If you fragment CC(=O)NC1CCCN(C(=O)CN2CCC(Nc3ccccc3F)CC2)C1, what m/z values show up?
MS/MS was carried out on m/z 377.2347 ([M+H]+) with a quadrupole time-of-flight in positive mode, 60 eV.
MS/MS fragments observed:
Major (> 30 %): 96.081 164.088
Moderate (5–30 %): 84.081 98.097 136.056 144.081 149.064 155.118
